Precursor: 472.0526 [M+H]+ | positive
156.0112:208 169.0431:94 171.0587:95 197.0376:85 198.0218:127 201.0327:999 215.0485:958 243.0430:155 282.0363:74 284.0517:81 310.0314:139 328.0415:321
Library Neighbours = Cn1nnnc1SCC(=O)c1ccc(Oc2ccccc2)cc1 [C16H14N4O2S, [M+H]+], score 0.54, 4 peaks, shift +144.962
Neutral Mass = 471.0453
Formula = C15H17N7O5S3
Class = Amino acids, peptides, and analogues
Smiles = COC1(NC(=O)CSCC#N)C(=O)N2C(C(=O)O)=C(CSc3nnnn3C)CSC21
Name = cefmetazole
Instrument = Orbitrap ID-X
Collision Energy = 20% (normalized)
